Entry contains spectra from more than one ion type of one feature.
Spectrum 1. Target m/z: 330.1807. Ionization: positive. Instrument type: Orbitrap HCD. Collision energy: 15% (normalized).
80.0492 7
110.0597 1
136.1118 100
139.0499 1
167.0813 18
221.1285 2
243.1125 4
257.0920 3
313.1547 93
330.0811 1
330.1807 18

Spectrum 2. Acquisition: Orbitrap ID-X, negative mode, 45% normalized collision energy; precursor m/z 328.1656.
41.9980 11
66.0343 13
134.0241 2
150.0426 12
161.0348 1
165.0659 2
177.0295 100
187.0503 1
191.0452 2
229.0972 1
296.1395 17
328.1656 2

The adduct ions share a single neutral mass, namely 329.1734 from 330.1807 as [M+H]+; 329.1729 from 328.1656 as [M-H]-.
formula: C18H23N3O3
fragments: from the [M+H]+ precursor, 313.1547 C18H21N2O3+; 243.1125 C14H15N2O2+; 167.0813 C8H11N2O2+; 136.1118 C9H14N+; 80.0492 C5H6N+
smiles: COc1ccc(C(N)=O)cc1NC(=O)C(CC(C)C)n1cccc1
